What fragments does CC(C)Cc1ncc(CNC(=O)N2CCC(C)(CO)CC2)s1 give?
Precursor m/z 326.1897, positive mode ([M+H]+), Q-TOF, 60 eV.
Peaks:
- > 30 %: 154.0205 [C6H6N2OS+] 112.0222 [C5H6NS+] 197.0752 [C9H13N2OS+] 155.0279 [C6H7N2OS+]
- 5–30 %: 99.0145 [C4H5NS+]
- ≤ 5 %: 155.0772 [C8H13NS+] 142.0697 [C7H12NS+] 138.0016 [C6H4NOS+] 141.0126 [C5H5N2OS+] 70.9955 167.0286 [C7H7N2OS+] 181.0442 [C8H9N2OS+] 98.0064 [C4H4NS+] 96.0815 [C6H10N+]
CCS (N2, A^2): 185.8
